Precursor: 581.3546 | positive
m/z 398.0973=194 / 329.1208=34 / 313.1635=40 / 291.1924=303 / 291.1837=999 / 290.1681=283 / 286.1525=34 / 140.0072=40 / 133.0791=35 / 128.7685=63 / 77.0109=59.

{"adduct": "[2M+H]+", "formula": "C15H22N4O2", "instrument": "Bruker timsTOF Pro 2", "collision_energy": "20/40/60 eV combined", "ccs": "218.9"}
